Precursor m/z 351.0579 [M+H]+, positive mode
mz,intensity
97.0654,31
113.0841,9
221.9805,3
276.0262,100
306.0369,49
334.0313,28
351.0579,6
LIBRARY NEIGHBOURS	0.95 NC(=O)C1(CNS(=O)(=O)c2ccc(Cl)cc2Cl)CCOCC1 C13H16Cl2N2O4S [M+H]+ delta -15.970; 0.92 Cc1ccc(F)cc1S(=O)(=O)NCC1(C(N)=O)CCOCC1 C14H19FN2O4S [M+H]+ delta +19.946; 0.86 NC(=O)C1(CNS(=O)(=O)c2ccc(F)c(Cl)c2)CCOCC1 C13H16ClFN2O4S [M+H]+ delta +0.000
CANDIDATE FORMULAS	C13H16ClFN2O4S (+0.8 ppm), C16H12ClF5O (+2.7 ppm), C17H8ClFN6 (+6.6 ppm), C9H20FN2O5PS2 (-8.3 ppm); 134 CHNOPSFCl formulas within 10 ppm
FORMULA	C13H16ClFN2O4S
PRECURSOR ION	C13H17ClFN2O4S+
FRAGMENTS	306.0369 C12H14ClFNO3S+, 276.0262 C11H12ClFNO2S+, 97.0654 C6H9O+
NAME	4-[(5-chloro-2-fluorobenzenesulfonamido)methyl]oxane-4-carboxamide
SMILES	O1CCC(CNS(=O)(=O)c2cc(Cl)ccc2F)(C(N)=O)CC1
INSTRUMENT	Bruker timsTOF Pro 2
COLLISION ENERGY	20 eV
CCS	175.4
